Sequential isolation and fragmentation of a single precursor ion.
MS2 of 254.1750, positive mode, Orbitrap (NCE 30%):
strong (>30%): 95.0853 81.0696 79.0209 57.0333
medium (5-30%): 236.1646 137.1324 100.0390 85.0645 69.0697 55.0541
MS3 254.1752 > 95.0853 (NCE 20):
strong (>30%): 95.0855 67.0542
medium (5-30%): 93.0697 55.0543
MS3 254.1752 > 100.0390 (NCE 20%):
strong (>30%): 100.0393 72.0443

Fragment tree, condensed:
C14H24NO3+ -(C7H13NO3)-> C7H11+
C14H24NO3+ -(C10H18O)-> C4H6NO2+
{"adduct": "[M+H-H2O]+", "formula": "C14H25NO4", "class": "Fatty amides", "smiles": "CCCCCCCC(=O)C(C)NC(=O)CCC(=O)O"}
